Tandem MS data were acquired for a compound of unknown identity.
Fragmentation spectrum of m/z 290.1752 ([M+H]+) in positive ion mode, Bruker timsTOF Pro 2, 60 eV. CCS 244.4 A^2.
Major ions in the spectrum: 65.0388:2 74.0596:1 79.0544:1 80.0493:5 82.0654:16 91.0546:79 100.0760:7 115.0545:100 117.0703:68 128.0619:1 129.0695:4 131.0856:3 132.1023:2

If [M+H]+ is correct, the neutral compound is 290.1752 - 1.0073 = 289.1679 Da.
Accurate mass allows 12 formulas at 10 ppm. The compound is C17H23NO3 (+0.4 ppm, 7 rings plus double bonds).
Fragment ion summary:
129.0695 C10H9+, loss of C7H15NO3
117.0703 C9H9+, loss of C8H15NO3
115.0545 C9H7+, loss of C8H17NO3
100.0760 C5H10NO+, loss of C12H14O2
91.0546 C7H7+, loss of C10H17NO3; benzyl/tropylium
82.0654 C5H8N+, loss of C12H16O3
80.0493 C5H6N+, loss of C12H18O3
Substructures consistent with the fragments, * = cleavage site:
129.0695 *CCC=Cc1ccccc1
117.0703 *CC=Cc1ccccc1
115.0545 *CC=Cc1ccccc1
These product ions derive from COC1CC(CO)N(C(=O)CCC=Cc2ccccc2)C1, molecular formula C17H23NO3.
